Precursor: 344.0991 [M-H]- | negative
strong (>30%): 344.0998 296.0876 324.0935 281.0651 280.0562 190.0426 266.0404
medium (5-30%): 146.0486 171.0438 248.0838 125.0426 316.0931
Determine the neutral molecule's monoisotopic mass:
345.1060
Give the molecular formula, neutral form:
C16H16FN5OS
Ion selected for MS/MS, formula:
C16H15FN5OS-
What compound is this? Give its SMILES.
c1(F)ccc(-n2nnnc2C)cc1NC(=O)c1cc(CC)c(C)s1
Which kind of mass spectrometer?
Bruker timsTOF Pro 2
CE:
20/40/60 eV combined
Collision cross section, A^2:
186.3
